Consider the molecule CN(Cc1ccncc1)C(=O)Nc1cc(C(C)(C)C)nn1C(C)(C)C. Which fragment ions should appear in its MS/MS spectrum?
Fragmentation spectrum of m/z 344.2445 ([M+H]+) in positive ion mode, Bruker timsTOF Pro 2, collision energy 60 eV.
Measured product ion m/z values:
mz=65.0387 rel=7 | mz=80.0497 rel=45 annotation=C5H6N+ | mz=84.0565 rel=2 | mz=92.0500 rel=100 annotation=C6H6N+ | mz=94.0659 rel=13 annotation=C6H8N+ | mz=107.0610 rel=14 annotation=C6H7N2+ | mz=110.0351 rel=12 | mz=121.0767 rel=33 annotation=C7H9N2+ | mz=122.0849 rel=6 annotation=C7H10N2+ | mz=123.0922 rel=13 annotation=C7H11N2+ | mz=136.0512 rel=3 | mz=140.1190 rel=6 annotation=C7H14N3+ | mz=150.0667 rel=7 annotation=C7H8N3O+ | mz=151.0740 rel=6 annotation=C7H9N3O+ | mz=166.0980 rel=24 annotation=C8H12N3O+
CCS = 187.4
